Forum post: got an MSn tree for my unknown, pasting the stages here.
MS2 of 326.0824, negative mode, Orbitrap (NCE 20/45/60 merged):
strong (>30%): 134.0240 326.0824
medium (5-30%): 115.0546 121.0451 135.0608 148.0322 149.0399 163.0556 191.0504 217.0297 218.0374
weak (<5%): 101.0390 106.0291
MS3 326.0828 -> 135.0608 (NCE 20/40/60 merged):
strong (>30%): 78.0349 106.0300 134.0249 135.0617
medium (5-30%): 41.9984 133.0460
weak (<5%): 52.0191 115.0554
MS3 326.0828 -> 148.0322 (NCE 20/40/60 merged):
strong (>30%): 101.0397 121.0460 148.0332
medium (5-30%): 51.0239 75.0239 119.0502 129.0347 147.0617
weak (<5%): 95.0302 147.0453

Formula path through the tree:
C18H13FNO4- -(C9H5NO4)-> C9H8F-
- Which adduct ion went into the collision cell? [M-H]-
- Write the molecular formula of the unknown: C18H14FNO4
- Structure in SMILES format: CC(=O)C1=C(O)C(=O)N(c2ccc(O)cc2)C1c1cccc(F)c1
